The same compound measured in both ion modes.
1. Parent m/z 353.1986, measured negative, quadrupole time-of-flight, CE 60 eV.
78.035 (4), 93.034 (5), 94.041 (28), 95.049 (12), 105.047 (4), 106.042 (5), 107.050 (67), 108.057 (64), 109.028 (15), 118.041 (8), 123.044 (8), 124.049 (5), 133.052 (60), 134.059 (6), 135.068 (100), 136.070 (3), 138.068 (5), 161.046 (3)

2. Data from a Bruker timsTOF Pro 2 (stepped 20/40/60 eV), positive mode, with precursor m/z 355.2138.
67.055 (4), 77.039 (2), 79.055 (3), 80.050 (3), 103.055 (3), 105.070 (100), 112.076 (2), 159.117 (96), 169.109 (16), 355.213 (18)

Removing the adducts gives 354.2059 from 353.1986 as [M-H]-; 354.2065 from 355.2138 as [M+H]+.
Question: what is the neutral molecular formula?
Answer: C20H26N4O2
Question: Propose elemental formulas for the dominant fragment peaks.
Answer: from the [M+H]+ precursor, 169.109 C7H13N4O+, 159.117 C12H15+, 105.070 C8H9+, 67.055 C5H7+
Question: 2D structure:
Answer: COC1CN(C(=O)C2(c3cccc(C)c3)CCCC2)CC1c1c[nH]nn1
